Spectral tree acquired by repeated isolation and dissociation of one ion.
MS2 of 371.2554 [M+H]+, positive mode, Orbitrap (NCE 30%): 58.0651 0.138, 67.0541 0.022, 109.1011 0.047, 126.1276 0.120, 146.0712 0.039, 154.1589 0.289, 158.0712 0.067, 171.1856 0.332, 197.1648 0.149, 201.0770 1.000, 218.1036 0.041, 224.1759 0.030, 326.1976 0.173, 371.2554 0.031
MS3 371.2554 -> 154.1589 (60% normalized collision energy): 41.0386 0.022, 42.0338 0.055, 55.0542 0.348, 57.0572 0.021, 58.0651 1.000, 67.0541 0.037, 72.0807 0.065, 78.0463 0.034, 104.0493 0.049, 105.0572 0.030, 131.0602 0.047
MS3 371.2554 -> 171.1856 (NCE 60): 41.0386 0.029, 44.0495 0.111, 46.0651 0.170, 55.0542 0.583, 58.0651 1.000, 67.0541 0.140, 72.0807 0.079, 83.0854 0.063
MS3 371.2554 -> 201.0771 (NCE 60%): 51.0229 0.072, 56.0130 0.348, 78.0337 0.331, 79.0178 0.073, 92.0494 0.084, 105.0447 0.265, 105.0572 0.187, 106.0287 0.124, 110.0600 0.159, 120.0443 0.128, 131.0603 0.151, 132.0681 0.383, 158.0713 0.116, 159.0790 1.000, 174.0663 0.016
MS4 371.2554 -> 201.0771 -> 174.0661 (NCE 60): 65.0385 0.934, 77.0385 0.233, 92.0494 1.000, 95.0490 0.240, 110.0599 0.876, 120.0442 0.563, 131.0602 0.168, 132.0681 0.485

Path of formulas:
C20H31N6O+ -(C10H11N5O)-> C10H20N+
C20H31N6O+ -(C10H8N4O)-> C10H23N2+
C20H31N6O+ -(C10H22N2)-> C10H9N4O+ -(CHN)-> C9H8N3O+
formula: C20H30N6O
smiles: CN(C)C(CNC(=O)NCc1ccc(-n2ccnc2)nc1)C1CCCCC1
